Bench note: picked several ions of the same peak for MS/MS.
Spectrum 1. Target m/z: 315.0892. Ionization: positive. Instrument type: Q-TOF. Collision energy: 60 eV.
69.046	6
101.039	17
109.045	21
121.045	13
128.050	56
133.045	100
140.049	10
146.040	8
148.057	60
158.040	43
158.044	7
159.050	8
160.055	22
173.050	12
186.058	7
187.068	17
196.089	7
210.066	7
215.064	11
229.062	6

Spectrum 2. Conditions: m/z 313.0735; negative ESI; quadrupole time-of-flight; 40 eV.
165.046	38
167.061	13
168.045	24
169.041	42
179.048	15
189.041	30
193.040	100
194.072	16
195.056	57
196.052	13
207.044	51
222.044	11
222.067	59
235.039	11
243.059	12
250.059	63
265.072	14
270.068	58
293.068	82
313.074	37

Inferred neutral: 314.0819 from 315.0892 as [M+H]+, 314.0808 from 313.0735 as [M-H]-
Formula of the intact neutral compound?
C15H11FN4O3
Key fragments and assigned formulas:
from the [M-H]- precursor, 293.068 C15H9N4O3-; 265.072 C14H9N4O2-; 189.041 C8H5N4O2-
Connectivity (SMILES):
Cn1c(=O)[nH]c(=O)c2nc(C=Cc3ccccc3F)c(O)nc21
Assigned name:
6-[2-(2-fluorophenyl)ethenyl]-7-hydroxy-1-methyl-1,2,3,4-tetrahydropteridine-2,4-dione
